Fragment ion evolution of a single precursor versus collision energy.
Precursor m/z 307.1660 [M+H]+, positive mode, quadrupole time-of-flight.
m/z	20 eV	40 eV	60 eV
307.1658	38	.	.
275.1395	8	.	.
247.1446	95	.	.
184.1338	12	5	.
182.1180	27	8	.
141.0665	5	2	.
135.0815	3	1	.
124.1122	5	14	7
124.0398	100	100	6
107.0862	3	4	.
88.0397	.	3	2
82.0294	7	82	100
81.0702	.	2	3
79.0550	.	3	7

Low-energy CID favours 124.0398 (C6H6NO2+), whereas high-energy CID favours 82.0294 (C4H4NO+).
FRAGMENTS	247.1446 C14H19N2O2+; 184.1338 C10H18NO2+; 182.1180 C10H16NO2+; 124.1122 C8H14N+; 124.0398 C6H6NO2+; 82.0294 C4H4NO+
FORMULA	C16H22N2O4
SMILES	C1C2CCCCC2N(C(=O)c2c(C)noc2C)C1C(=O)OC
